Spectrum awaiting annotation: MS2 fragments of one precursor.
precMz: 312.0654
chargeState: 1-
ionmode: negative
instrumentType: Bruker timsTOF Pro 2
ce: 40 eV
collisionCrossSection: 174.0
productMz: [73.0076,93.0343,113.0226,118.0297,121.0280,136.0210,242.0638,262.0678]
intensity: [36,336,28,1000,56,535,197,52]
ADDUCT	[M-H]-
NEUTRAL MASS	313.0726
PRECURSOR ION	C15H10F4NO2-
FRAGMENTS	262.0678 C14H10F2NO2-, 242.0638 C14H9FNO2-, 118.0297 C7H4NO-, 93.0343 C6H5O-, 73.0076 C6H-
FORMULA	C15H11F4NO2
RDBE	9
GROUPS	amide, benzene ring, aryl fluoride
SMILES	O=C(NCc1ccc(F)cc1F)c1ccccc1OC(F)F
NAME	2-(difluoromethoxy)-N-[(2,4-difluorophenyl)methyl]benzamide
